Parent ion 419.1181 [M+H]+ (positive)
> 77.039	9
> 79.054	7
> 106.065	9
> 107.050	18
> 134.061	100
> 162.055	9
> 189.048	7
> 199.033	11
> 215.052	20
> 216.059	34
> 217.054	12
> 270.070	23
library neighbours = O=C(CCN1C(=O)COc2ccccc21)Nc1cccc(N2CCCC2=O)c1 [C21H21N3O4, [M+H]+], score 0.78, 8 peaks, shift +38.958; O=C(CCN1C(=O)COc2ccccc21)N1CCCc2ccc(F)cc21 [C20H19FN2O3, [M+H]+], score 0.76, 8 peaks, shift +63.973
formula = C22H18N4O3S
precursor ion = C22H19N4O3S+
fragments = 270.070 C14H12N3OS+, 216.059 C11H10N3S+, 199.033 C11H7N2S+, 162.055 C9H8NO2+, 134.061 C8H8NO+, 107.050 C7H7O+, 106.065 C7H8N+, 77.039 C6H5+
diagnostic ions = 77.039 = phenyl
groups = amide; lactam; benzene ring; imidazole; thiazole
smiles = O=C(CCN1C(=O)COc2ccccc21)Nc1ccc(-c2cn3ccsc3n2)cc1
instrument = Bruker timsTOF Pro 2
collision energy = 60 eV
ccs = 210.4
